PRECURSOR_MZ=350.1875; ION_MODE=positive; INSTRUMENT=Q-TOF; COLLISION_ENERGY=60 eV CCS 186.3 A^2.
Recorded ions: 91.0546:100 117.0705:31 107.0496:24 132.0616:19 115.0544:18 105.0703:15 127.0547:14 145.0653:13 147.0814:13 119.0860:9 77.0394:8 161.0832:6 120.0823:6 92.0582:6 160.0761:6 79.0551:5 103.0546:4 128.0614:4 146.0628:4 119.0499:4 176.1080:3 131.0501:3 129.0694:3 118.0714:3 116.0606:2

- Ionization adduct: [M+H]+
- Mass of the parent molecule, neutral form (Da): 349.1790
- Can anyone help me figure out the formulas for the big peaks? 147.0814 C10H11O+, 145.0653 C10H9O+, 127.0547 C10H7+, 117.0705 C9H9+, 115.0544 C9H7+, 107.0496 C7H7O+, 105.0703 C8H9+, 91.0546 C7H7+
- Assigned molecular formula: C21H23N3O2
- Can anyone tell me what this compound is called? N-({3-[(2-methylphenyl)methyl]-1,2,4-oxadiazol-5-yl}methyl)-2,3,4,5-tetrahydro-1-benzoxepin-3-amine
- Deduced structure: Cc1ccccc1Cc1noc(CNC2CCc3ccccc3OC2)n1
